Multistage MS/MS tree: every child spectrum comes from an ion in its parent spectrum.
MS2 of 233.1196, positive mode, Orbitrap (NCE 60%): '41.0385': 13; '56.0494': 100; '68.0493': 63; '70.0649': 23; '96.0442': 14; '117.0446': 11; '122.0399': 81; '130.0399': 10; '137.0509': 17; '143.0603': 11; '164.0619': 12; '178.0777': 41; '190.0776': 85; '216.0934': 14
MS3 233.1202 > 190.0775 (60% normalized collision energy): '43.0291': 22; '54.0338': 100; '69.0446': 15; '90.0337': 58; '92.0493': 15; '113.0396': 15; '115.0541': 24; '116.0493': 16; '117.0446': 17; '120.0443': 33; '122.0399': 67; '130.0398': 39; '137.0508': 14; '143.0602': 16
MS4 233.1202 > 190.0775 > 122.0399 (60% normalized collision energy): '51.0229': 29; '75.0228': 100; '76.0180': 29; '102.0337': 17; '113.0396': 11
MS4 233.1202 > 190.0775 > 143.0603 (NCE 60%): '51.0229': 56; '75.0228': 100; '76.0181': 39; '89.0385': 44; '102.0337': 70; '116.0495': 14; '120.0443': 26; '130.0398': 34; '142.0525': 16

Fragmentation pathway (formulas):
C12H14FN4+ -(C2H5N)-> C10H9FN3+ -(CH2FN)-> C9H7N2+
In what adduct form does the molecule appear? [M+H]+. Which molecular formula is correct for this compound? C12H13FN4. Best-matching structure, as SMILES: NC1CCc2nnc(-c3ccccc3F)n2C1.
